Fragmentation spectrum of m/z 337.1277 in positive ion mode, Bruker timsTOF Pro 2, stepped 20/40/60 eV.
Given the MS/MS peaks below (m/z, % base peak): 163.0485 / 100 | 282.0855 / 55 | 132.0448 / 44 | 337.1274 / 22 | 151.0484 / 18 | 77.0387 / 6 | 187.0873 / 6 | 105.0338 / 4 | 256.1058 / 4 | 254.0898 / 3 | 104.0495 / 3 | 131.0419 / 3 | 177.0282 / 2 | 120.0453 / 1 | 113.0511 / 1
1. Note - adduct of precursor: [M+H]+
2. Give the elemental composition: C16H15F3N4O
3. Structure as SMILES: C#CCNC(=O)c1ccccc1NCc1nccn1CC(F)(F)F
